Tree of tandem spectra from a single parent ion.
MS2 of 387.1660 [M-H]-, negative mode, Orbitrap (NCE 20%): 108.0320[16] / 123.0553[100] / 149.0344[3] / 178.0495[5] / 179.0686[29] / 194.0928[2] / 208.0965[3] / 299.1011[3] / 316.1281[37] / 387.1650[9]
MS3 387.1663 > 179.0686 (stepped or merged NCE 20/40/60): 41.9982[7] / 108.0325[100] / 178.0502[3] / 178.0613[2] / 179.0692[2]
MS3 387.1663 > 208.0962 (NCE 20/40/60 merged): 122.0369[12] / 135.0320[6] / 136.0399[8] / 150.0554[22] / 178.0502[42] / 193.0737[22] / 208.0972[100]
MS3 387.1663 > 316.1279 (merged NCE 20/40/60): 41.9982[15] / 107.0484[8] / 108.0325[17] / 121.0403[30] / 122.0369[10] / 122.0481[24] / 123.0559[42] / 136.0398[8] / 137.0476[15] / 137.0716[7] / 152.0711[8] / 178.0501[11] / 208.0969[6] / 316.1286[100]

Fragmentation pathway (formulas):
C19H23N4O5- -(C10H11O3)-> C9H12N4O2-
C19H23N4O5- -(C3H5NO)-> C16H18N3O4-
- Molecular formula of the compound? C19H24N4O5
- Structure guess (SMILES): CCNC(=O)Nc1ccc(OCC(=O)NCc2cc(OC)cc(OC)c2)nc1
- Annotated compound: N-[(3,5-DIMETHOXYPHENYL)METHYL]-2-({5-[(ETHYLCARBAMOYL)AMINO]PYRIDIN-2-YL}OXY)ACETAMIDE
